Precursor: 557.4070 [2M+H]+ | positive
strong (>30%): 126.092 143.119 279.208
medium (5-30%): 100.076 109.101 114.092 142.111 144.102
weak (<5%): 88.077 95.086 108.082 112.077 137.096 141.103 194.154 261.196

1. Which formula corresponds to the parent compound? C16H26N2O2
2. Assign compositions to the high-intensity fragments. 279.208 C16H27N2O2+, 143.119 C7H15N2O+, 142.111 C7H14N2O+, 126.092 C7H12NO+, 114.092 C6H12NO+, 109.101 C8H13+, 108.082 C7H10N+, 100.076 C5H10NO+
3. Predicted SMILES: O=C(CC1CC2CCC1C2)N1CC(N2CCC(O)C2)C1
4. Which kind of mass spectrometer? Bruker timsTOF Pro 2
5. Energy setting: 60 eV
6. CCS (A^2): 239.5
